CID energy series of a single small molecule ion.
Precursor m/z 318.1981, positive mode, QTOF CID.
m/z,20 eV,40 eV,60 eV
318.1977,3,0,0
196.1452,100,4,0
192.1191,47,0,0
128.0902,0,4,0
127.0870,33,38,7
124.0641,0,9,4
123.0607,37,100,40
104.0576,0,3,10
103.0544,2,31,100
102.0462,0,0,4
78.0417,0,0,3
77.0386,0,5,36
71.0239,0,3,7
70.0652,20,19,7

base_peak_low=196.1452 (C10H18N3O+); base_peak_high=103.0544 (C8H7+)
1. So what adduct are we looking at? [M+H]+
2. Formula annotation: C18H24FN3O
3. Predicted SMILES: C1(N(Cc2nnc(C(C)(C)C)o2)C(C)c2ccccc2F)CC1
4. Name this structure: N-[(5-tert-butyl-1,3,4-oxadiazol-2-yl)methyl]-N-[1-(2-fluorophenyl)ethyl]cyclopropanamine
